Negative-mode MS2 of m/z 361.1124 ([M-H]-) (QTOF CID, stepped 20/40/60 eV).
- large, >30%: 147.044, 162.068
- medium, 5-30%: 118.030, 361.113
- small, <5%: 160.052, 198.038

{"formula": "C17H16F2N4O3", "groups": "urea; benzene ring; furan; pyrazole", "smiles": "Cn1nc(-c2ccco2)cc1NC(=O)NCc1cccc(OC(F)F)c1"}
